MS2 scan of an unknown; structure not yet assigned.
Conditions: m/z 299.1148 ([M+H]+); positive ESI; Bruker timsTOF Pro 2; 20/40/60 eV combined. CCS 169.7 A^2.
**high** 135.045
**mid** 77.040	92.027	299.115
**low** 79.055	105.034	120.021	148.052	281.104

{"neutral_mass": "298.1066", "precursor_ion": "C15H15N4O3+", "diagnostic_ions": "135.045 = methylenedioxybenzyl or methoxybenzoyl, 77.040 = phenyl", "formula": "C15H14N4O3", "smiles": "COc1ccccc1C(=O)NCc1nc(-c2ccco2)n[nH]1"}
